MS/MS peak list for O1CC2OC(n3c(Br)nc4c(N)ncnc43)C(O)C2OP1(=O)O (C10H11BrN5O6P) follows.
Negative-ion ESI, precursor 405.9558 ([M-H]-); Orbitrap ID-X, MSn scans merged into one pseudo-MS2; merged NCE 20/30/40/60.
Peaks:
big peaks at m/z 78.9188 [Br-] / 211.9573 [C5H3BrN5-] / 405.9538 [C10H10BrN5O6P-].
mid-size peaks at m/z 78.9588 [O3P-] / 104.0128 / 105.0206 / 192.9904 [C5H6O6P-].
small peaks at m/z 90.0097 / 96.9695 [H2O4P-] / 184.9466.
